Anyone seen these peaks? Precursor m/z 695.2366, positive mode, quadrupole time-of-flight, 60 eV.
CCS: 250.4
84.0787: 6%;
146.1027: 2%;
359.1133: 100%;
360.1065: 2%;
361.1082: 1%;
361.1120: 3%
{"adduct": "[2M+Na]+", "formula": "C13H19F3N4OS", "groups": "urea, thioether, pyrazole, trifluoromethyl", "smiles": "CC(C)C1CN(C(=O)Nc2cnn(CC(F)(F)F)c2)CCS1"}
